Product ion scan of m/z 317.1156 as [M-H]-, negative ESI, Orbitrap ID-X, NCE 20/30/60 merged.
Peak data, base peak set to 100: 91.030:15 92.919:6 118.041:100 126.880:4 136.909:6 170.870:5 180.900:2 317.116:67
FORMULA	C17H14N6O
SMILES	Cc1cc(NC(=O)c2ccc3nccn3n2)n(-c2ccccc2)n1
